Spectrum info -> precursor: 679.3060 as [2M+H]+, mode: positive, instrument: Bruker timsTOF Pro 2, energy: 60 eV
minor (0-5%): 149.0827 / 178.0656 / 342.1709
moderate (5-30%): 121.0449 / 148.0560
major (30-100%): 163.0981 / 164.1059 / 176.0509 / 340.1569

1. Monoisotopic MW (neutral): 339.1495
2. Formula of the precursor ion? C36H37F2N10O2+
3. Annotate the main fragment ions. 340.1569 C18H19FN5O+, 176.0509 C10H7FNO+, 163.0981 C8H11N4+, 148.0560 C9H7FN+
4. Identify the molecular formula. C18H18FN5O
5. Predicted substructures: tertiary amine, benzene ring, aryl fluoride
6. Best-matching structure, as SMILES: Fc1ccc(-c2nc(CN3CCn4c(nnc4C4CC4)C3)co2)cc1
